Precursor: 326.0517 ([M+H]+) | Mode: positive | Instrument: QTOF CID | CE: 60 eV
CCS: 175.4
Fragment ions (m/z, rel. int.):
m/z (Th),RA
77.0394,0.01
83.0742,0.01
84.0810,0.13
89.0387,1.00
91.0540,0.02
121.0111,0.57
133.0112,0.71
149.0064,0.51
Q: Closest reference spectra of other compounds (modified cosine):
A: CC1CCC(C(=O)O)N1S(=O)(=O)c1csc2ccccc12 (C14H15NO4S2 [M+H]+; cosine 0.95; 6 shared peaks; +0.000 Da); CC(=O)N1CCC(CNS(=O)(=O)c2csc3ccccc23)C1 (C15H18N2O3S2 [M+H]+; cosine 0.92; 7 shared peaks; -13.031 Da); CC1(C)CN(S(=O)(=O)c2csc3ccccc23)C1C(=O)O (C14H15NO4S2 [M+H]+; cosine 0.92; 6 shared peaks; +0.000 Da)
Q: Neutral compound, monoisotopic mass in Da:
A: 325.0442
Q: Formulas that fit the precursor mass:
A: C14H15NO4S2 (+0.5 ppm), C17H6F3N3O (-5.8 ppm), C16H9FN3O2P (+8.6 ppm), C14H16ClN3S2 (-9.2 ppm); 78 CHNOPSFCl formulas within 10 ppm
Q: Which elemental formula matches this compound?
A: C14H15NO4S2
Q: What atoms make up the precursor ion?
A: C14H16NO4S2+
Q: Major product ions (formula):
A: 133.0112 C8H5S+, 84.0810 C5H10N+
Q: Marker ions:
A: 84.0810 = tetrahydropyridinium (piperidine type)
Q: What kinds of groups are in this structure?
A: carboxylic acid, sulfonamide, benzene ring, piperidine, thiophene
Q: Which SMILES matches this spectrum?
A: O=S(=O)(c1csc2ccccc12)N1CCCCC1C(=O)O
Q: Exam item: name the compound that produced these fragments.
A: 1-(1-benzothiophene-3-sulfonyl)piperidine-2-carboxylic acid
